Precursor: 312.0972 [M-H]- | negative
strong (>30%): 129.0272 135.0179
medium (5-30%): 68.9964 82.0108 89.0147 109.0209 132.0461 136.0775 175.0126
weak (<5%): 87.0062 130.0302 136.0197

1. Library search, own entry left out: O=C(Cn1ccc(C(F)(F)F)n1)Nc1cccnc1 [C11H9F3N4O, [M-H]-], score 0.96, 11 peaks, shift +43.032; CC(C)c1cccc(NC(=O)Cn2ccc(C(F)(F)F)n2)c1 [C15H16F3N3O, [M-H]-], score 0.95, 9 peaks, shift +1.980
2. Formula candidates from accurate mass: C14H14F3N3O2 (+2.1 ppm), C11H21ClFN3O2S (+5.7 ppm), C17H13F2N3O (+5.8 ppm); 47 CHNOPSFCl formulas within 10 ppm
3. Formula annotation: C14H14F3N3O2
4. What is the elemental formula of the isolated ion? C14H13F3N3O2-
5. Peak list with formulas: 175.0126 C6H2F3N2O-, 135.0179 C4H2F3N2-, 129.0272 C5H3F2N2-, 109.0209 C5H2FN2-, 89.0147 C5HN2-, 68.9964 CF3-
6. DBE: 8
7. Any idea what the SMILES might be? c1cn(CC(=O)Nc2ccc(CCO)cc2)nc1C(F)(F)F
8. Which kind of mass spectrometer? Bruker timsTOF Pro 2
9. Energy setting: 40 eV
10. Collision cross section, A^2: 173.6
